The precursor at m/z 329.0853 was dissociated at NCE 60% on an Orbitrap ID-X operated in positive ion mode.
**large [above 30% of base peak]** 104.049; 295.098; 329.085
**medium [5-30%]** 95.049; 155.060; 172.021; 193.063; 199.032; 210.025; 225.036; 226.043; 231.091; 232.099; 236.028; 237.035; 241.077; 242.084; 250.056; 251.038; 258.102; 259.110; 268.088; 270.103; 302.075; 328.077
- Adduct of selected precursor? [M+H]+
- What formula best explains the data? C19H12N4S
- Assigned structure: N#Cc1sc2nnc(-c3ccccc3)c(-c3ccccc3)c2c1N
